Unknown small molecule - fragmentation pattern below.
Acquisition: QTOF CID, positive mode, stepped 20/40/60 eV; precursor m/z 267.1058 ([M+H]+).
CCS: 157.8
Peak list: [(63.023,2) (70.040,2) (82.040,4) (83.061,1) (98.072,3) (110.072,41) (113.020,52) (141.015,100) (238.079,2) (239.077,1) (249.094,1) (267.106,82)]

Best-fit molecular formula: C12H12F2N4O
Molecular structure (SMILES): c1(F)ccc(F)cc1C(=O)NCc1nncn1CC
What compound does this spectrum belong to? N-[(4-ethyl-4H-1,2,4-triazol-3-yl)methyl]-2,5-difluorobenzamide
